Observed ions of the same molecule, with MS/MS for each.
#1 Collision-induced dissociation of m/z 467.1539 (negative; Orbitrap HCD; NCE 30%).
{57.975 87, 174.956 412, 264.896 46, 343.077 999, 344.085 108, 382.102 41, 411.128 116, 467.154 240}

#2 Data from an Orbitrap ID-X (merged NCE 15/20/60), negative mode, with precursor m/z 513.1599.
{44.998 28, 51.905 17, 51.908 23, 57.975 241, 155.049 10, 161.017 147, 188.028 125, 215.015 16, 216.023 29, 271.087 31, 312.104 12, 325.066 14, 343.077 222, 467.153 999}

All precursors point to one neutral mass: 468.1612 from 467.1539 as [M-H]-, 468.1617 from 513.1599 as [M+HCOO]-.
{"formula": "C27H24N4O2S", "fragments": "from the [M-H]- precursor, 411.128 C24H19N4OS-, 382.102 C23H16N3OS-", "smiles": "c1(C(=O)Nc2ccccc2-c2cn3c(CN4CCC(O)C4)csc3n2)ccc2ccccc2c1"}
